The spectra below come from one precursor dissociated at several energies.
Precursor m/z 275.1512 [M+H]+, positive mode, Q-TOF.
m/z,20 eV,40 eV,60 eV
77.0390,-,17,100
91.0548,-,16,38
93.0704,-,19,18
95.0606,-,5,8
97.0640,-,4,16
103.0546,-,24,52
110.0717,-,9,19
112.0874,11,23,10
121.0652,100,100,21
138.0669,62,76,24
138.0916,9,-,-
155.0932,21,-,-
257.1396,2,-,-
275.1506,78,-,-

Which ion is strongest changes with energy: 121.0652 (C8H9O+) at the low end, 77.0390 (C6H5+) at the high end.
Q: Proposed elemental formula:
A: C14H18N4O2
Q: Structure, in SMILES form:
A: Cc1cc(NC(=O)NCCc2ccc(O)cc2)nn1C
